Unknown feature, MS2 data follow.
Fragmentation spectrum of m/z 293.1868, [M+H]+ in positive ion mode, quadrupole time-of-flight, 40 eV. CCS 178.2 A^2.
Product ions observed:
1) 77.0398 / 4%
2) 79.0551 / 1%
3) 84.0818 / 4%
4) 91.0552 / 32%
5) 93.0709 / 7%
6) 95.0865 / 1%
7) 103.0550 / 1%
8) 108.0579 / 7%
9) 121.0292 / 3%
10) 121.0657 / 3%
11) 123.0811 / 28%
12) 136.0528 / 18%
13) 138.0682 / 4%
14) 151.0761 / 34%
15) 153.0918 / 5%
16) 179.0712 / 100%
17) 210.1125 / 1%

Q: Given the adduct [M+H]+, what is the neutral mass? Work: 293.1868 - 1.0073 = 292.1795 Da.
With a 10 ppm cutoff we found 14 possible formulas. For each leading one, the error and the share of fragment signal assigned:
C9H24N8OS +0.5 ppm, 84%
C16H24N2O3 +2.8 ppm, 100%
C11H25ClN6O +5.8 ppm, 70%
C9H21FN8O2 +8.1 ppm, 71%
With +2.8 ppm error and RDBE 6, C16H24N2O3 fits the fragments better than the alternatives.
Peak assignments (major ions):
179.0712 C10H11O3+, loss of C6H14N2
151.0761 C9H11O2+, loss of C7H14N2O
136.0528 C8H8O2+, loss of C8H17N2O
123.0811 C8H11O+, loss of C8H14N2O2
108.0579 C7H8O+, loss of C9H17N2O2
93.0709 C7H9+, loss of C9H16N2O3
91.0552 C7H7+, loss of C9H18N2O3
Substructure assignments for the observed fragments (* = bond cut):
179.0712 *C(=O)c1cc(OC)c(C)c(OC)c1
151.0761 *c1cc(OC)c(C)c(OC)c1
Verdict: 3,5-dimethoxy-N,4-dimethyl-N-(piperidin-4-yl)benzamide, formula C16H24N2O3, SMILES COc1cc(C(=O)N(C)C2CCNCC2)cc(OC)c1C.
